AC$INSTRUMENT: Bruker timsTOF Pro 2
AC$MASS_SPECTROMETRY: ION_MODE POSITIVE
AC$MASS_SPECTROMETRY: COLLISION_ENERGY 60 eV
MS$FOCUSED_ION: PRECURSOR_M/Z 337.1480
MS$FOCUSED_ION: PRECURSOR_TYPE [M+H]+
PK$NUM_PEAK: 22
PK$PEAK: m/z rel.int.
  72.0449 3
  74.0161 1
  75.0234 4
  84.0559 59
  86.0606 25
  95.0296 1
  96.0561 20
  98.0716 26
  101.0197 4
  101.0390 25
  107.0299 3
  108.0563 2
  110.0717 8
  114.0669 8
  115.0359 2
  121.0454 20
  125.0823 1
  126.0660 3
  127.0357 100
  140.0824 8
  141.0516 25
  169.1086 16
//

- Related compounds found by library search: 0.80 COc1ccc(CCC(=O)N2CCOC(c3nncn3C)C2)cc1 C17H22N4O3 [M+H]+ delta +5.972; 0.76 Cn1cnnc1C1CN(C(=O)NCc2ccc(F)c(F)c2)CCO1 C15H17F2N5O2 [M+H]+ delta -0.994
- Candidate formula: C16H18F2N4O2
- How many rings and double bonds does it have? 9
- What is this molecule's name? 3-(2,4-difluorophenyl)-1-[2-(4-methyl-4H-1,2,4-triazol-3-yl)morpholin-4-yl]propan-1-one
- Annotation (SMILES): O1CCN(C(=O)CCc2ccc(F)cc2F)CC1c1nncn1C
